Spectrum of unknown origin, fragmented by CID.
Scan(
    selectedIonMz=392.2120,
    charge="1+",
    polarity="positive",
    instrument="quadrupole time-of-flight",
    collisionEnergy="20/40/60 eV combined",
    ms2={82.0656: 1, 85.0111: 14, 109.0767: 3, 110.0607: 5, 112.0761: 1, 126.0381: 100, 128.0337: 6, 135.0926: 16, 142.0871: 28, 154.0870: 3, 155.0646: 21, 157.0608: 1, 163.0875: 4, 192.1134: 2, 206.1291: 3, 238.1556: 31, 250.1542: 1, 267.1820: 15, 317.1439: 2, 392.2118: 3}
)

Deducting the [M+H]+ adduct from the precursor gives 392.2120 - 1.0073 = 391.2047 Da.
Mass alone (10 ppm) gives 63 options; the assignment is C19H29N5O2S, error +1.3 ppm, RDBE 8.
What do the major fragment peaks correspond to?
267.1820 C13H23N4O2+, loss of C6H7NS
238.1556 C12H20N3O2+, loss of C7H10N2S
155.0646 C7H11N2S+, loss of C12H19N3O2
142.0871 C7H12NO2+, loss of C12H18N4S
135.0926 C8H11N2+, loss of C11H19N3O2S
126.0381 C6H8NS+, loss of C13H22N4O2
110.0607 C6H8NO+, loss of C13H22N4OS
Give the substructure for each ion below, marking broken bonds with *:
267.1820 *NCC1CC(=O)N(CCOC)C1c1cnn(C)c1C
238.1556 *C1CC(=O)N(CCOC)C1c1cnn(C)c1C
155.0646 *CNCc1sc(C)nc1C
142.0871 *C1CC(=O)N(CCOC)C1*
Match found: C19H29N5O2S / Cc1nc(C)c(CNCC2CC(=O)N(CCOC)C2c2cnn(C)c2C)s1
